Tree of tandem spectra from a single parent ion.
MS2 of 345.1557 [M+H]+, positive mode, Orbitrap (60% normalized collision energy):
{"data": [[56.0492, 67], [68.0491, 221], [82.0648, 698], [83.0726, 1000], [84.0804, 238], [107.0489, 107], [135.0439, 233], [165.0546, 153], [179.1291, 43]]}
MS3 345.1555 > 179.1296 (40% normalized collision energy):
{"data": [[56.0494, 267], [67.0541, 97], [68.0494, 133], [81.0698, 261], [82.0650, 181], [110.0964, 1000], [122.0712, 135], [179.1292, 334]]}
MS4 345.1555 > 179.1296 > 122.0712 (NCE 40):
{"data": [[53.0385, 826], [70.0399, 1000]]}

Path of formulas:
C17H21N4O4+ -(C8H6O4)-> C9H15N4+ -(C3H7N)-> C6H8N3+
Formula: C17H20N4O4
Smiles: CC(Oc1ccc2c(c1)OCO2)C(=O)N1CCC(n2nccn2)CC1
